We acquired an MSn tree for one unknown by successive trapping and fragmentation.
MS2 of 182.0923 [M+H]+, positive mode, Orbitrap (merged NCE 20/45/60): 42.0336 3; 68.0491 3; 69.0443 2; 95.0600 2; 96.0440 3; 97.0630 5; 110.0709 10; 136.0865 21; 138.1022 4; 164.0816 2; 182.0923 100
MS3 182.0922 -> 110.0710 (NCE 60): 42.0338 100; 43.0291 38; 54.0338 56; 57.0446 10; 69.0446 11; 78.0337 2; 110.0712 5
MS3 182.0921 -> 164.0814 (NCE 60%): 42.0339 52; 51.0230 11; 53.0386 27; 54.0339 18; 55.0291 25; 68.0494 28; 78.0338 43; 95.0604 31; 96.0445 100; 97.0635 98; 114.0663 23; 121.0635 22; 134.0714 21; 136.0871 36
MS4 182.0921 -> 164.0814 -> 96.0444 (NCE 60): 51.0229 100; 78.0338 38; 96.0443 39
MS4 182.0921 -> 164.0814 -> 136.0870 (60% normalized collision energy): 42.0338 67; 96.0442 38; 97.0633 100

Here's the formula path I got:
C8H12N3O2+ -(C3H4O2)-> C5H8N3+
C8H12N3O2+ -(H2O)-> C8H10N3O+ -(CO)-> C7H10N3+
Deduce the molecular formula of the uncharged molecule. C8H11N3O2
Which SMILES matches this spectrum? Cc1nc2n(n1)CC(C(=O)O)CC2
